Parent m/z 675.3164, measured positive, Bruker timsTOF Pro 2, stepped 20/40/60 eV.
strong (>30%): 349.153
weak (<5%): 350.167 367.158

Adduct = [2M+Na]+
Neutral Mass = 326.1630
Formula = C19H22N2O3
Fragments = 349.153 C19H22N2NaO3+
